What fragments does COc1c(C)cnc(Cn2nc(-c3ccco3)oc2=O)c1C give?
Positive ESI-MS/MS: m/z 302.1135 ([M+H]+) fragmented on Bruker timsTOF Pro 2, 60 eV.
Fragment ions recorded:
above 30% of base peak: m/z 77.039, 94.066 [C6H8N+], 106.066 [C7H8N+], 136.076 [C8H10NO+], 148.064, 149.071, 163.087
5-30%: m/z 79.055, 92.050 [C6H6N+], 93.058 [C6H7N+], 108.081 [C7H10N+], 119.061, 120.077, 121.053 [C7H7NO+], 121.085, 122.060 [C7H8NO+], 122.096 [C8H12N+], 123.068 [C7H9NO+], 147.056, 150.092 [C9H12NO+]
CCS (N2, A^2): 169.7
